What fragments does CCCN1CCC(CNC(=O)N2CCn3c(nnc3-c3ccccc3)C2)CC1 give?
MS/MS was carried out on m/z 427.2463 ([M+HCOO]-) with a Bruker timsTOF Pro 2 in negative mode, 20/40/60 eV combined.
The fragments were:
strong (>30%): 199.0986 381.2402
medium (5-30%): 157.0643
weak (<5%): 427.2470
CCS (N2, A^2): 214.0
